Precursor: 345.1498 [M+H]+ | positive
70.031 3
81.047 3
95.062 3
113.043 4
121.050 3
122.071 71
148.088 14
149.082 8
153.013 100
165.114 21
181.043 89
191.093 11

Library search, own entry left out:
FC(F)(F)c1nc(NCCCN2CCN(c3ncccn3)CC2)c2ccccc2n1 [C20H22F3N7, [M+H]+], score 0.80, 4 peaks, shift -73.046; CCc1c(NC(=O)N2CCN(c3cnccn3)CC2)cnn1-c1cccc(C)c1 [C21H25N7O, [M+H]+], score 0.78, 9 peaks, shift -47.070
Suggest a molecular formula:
C16H20N6OS
Major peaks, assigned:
191.093 C9H11N4O+, 181.043 C8H9N2OS+, 165.114 C8H13N4+, 153.013 C6H5N2OS+, 149.082 C7H9N4+, 148.088 C8H10N3+, 122.071 C6H8N3+, 95.062 C5H7N2+
Proposed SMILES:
O=C(Nc1nc(C2CCC2)cs1)N1CCN(c2ncccn2)CC1
Instrument:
Bruker timsTOF Pro 2
Collision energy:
40 eV
Collision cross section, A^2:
273.5
